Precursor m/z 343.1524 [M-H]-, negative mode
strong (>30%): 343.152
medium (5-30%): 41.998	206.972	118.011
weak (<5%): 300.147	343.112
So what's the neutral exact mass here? 344.1597. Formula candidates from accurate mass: C16H20N6O3 (0.0 ppm), C14H29ClO7 (-1.5 ppm), C15H24N2O7 (+3.9 ppm), C14H25N4O4P (-4.8 ppm); 30 CHNOPSFCl formulas within 5 ppm. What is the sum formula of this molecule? C16H20N6O3. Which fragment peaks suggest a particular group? 41.998 = cyanate. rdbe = 10. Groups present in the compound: amide; tertiary amine; pyridine; morpholine; pyrazole. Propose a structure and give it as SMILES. NC(=O)c1ccc(C(=O)Nc2cnn(CCN3CCOCC3)c2)nc1. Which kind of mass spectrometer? Orbitrap ID-X. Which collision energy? NCE 20.
